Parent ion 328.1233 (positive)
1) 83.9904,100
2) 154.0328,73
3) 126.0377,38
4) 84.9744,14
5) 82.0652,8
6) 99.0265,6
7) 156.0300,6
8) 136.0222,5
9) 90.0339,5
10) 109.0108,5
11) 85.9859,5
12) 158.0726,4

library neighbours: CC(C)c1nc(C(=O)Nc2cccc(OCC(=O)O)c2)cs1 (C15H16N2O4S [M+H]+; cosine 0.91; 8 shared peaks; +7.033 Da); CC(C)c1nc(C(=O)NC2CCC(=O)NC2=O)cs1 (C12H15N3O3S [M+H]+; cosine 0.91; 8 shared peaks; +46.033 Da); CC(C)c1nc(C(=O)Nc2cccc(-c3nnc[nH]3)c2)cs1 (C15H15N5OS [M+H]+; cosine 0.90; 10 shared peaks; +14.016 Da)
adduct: [M+H]+
formula: C16H17N5OS
fragments: 154.0328 C7H8NOS+; 126.0377 C6H8NS+; 83.9904 C3H2NS+
groups: amide; benzene ring; thiazole
name: N-[3-(1-methyl-1H-1,2,4-triazol-3-yl)phenyl]-2-(propan-2-yl)-1,3-thiazole-4-carboxamide
smiles: CC(C)c1nc(C(=O)Nc2cccc(-c3ncn(C)n3)c2)cs1
instrument: Bruker timsTOF Pro 2
collision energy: 60 eV
ccs: 188.8
